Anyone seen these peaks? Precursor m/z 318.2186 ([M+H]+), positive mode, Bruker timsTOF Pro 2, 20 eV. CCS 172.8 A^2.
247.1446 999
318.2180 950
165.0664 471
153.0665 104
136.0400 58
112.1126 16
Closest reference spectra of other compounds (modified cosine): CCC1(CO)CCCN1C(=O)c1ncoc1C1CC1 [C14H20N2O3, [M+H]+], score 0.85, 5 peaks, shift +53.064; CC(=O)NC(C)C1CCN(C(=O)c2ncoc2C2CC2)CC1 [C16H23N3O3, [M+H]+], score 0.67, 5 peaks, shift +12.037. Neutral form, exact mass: 317.2103. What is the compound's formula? C18H27N3O2. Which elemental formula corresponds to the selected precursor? C18H28N3O2+. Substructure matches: amide; tertiary amine; pyridine; piperidine; pyrrolidine. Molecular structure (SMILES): C1CC(CC)(N2CCCC2)CCN1C(=O)c1cncc(C)c1O. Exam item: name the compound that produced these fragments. 3-[4-ethyl-4-(pyrrolidin-1-yl)piperidine-1-carbonyl]-5-methylpyridin-4-ol.
